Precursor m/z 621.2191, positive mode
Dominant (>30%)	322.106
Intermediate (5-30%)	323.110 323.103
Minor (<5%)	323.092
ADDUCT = [2M+Na]+
FORMULA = C17H17NO4
INSTRUMENT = Bruker timsTOF Pro 2
COLLISION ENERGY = stepped 20/40/60 eV
CCS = 230.5
